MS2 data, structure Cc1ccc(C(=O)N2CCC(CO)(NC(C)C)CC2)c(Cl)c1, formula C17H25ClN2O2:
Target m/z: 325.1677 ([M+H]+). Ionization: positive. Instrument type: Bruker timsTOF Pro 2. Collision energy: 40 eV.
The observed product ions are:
Strong (over 30%): 153.0107
Medium (5 to 30%): 96.0813, 125.0158
Weak (up to 5%): 266.0947
Ion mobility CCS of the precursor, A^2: 172.6
